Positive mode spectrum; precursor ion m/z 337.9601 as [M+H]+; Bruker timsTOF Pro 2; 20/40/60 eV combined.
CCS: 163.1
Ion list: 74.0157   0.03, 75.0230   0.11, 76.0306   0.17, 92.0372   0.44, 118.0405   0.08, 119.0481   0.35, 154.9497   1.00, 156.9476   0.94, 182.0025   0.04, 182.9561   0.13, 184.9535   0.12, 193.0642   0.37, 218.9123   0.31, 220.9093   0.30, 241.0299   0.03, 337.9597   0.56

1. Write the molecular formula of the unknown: C12H8BrN3O2S
2. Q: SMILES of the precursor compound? c1cc(C#N)cc(NS(=O)(=O)c2ccccc2Br)n1
